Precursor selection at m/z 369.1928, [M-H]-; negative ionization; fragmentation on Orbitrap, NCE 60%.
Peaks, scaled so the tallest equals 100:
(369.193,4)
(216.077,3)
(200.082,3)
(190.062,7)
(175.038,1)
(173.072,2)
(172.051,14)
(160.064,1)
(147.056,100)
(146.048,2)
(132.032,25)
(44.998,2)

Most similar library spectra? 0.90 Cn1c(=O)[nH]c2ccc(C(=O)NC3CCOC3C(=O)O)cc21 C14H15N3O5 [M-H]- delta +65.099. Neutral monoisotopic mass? 370.2005. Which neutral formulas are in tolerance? C20H26N4O3 (-1.1 ppm), C15H27ClN8O (+1.2 ppm), C12H28ClFN8O2 (-1.9 ppm), C13H26N10OS (-3.0 ppm); 27 CHNOPSFCl formulas within 5 ppm. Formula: C20H26N4O3. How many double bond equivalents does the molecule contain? 10. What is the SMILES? Cn1c(=O)[nH]c2ccc(C(=O)NC3CCN(C(=O)C4CCCCC4)C3)cc21.
